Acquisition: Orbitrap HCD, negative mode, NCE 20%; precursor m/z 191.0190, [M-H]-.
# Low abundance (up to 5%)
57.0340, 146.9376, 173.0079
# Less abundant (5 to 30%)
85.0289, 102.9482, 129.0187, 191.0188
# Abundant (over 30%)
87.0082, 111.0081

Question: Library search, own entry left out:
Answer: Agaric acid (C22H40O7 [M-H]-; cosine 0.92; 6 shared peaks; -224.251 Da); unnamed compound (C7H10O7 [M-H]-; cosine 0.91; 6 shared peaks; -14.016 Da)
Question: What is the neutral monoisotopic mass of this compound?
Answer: 192.0270
Question: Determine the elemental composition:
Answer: C6H8O7
Question: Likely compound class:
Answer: Organic acids and derivatives > Carboxylic acids and derivatives > Tricarboxylic acids and derivatives
Question: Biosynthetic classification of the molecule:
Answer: Fatty acids > Fatty Acids and Conjugates > Hydroxy fatty acids
Question: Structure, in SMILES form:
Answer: O=C(O)CC(O)(CC(=O)O)C(=O)O
Question: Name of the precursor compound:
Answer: citric acid
Question: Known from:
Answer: Caenorhabditis elegans, Aronia melanocarpa, Vaccinium macrocarpon, Punica granatum and 16 more
